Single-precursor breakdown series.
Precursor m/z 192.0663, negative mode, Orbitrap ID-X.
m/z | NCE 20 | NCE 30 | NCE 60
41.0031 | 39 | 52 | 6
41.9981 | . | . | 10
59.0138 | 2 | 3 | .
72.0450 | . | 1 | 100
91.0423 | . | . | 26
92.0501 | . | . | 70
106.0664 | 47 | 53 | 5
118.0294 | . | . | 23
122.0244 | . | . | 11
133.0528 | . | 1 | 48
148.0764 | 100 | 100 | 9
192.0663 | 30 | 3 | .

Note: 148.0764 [C9H10NO-] is the top peak at low CE, replaced by 72.0450 [C3H6NO-] once the energy is high.
adduct: [M-H]-
fragments: 148.0764 C9H10NO-, 133.0528 C8H7NO-, 118.0294 C7H4NO-, 106.0664 C7H8N-, 92.0501 C6H6N-, 91.0423 C6H5N-, 72.0450 C3H6NO-, 41.0031 C2HO-
formula: C10H11NO3
smiles: CC(=O)N(C)c1ccc(C(=O)O)cc1
